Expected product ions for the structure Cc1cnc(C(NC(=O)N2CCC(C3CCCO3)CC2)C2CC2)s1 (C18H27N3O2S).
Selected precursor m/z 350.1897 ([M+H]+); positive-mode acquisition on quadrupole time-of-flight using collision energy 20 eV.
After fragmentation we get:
- large: 152.0533 156.1389 195.0592
- medium: 154.0502 350.1897
- small: 150.0375 197.0567
CCS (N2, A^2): 188.9
